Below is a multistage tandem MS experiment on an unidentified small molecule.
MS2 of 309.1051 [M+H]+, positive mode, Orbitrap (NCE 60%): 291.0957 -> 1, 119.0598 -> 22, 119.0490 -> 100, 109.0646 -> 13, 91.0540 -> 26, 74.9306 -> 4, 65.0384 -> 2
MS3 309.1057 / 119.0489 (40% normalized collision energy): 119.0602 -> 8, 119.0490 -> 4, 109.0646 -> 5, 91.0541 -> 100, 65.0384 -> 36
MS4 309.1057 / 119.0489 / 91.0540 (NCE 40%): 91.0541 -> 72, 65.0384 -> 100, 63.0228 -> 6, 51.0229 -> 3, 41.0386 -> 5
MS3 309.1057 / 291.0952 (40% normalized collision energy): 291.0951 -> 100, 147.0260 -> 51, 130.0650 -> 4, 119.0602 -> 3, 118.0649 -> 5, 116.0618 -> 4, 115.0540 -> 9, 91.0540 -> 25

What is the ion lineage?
C18H17N2OS+, minus C10H10N2S gives C8H7O+, minus CO gives C7H7+
C18H17N2OS+, minus H2O gives C18H15N2S+
{"formula": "C18H16N2OS", "smiles": "Cc1ccc(C(=O)Nc2ncc(Cc3ccccc3)s2)cc1"}
